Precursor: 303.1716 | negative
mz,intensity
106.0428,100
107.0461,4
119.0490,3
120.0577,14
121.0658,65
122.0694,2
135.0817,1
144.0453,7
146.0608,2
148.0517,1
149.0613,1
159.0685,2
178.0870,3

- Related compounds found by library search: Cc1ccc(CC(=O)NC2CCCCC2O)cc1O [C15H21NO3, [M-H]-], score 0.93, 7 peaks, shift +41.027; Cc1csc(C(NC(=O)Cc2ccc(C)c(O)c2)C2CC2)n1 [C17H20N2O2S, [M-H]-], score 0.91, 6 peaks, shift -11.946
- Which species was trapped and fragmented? [M-H]-
- Mass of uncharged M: 304.1787
- Formulas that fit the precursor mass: C17H24N2O3 (+0.6 ppm), C12H25ClN6O (+3.4 ppm), C15H21FN6 (-7.5 ppm), C13H20N8O (+9.4 ppm); 15 CHNOPSFCl formulas within 10 ppm
- Suggest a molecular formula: C17H24N2O3
- Best-matching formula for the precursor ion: C17H23N2O3-
- Assign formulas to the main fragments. 178.0870 C10H12NO2-, 144.0453 C9H6NO-, 121.0658 C8H9O-, 120.0577 C8H8O-, 119.0490 C8H7O-, 106.0428 C7H6O-
- Can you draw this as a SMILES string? CCc1ccc(C(=O)N(C)CC2CCN(C(C)=O)C2)c(O)c1
- MS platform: Bruker timsTOF Pro 2
- Which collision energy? 60 eV
- CCS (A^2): 177.8
